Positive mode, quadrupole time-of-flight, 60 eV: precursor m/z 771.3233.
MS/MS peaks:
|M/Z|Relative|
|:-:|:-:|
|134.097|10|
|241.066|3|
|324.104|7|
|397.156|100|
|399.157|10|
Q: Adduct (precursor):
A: [2M+Na]+
Q: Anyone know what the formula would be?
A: C20H26N2O3S
Q: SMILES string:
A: Cc1cc(C)c(C)c(S(=O)(=O)NC(C(=O)N(C)C)c2ccccc2)c1C
